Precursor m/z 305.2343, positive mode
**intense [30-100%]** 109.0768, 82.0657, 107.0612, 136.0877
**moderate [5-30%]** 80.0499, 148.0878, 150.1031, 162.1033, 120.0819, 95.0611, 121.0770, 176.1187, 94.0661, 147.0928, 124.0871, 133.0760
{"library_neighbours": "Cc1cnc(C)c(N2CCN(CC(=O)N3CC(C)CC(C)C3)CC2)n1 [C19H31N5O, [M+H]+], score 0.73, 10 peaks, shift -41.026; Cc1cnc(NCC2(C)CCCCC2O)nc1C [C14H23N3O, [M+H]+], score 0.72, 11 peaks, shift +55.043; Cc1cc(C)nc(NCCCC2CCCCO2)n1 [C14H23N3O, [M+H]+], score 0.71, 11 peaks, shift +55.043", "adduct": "[M+H]+", "neutral_mass": "304.2263", "candidate_formulas": "C14H29FN4O2 (-1.4 ppm), C17H28N4O (+2.3 ppm), C16H33ClN2O (-3.7 ppm), C16H32O5 (+6.7 ppm), C10H25FN10 (+7.4 ppm); 8 CHNOPSFCl formulas within 10 ppm", "formula": "C17H28N4O", "fragments": "136.0877 C7H10N3+, 109.0768 C6H9N2+, 107.0612 C6H7N2+, 82.0657 C5H8N+, 80.0499 C5H6N+", "rdbe": "6", "smiles": "Cc1cnc(C)c(N2CCC(C(=O)NC(C)C(C)C)CC2)n1", "instrument": "Bruker timsTOF Pro 2", "collision_energy": "60 eV", "ccs": "177.0"}
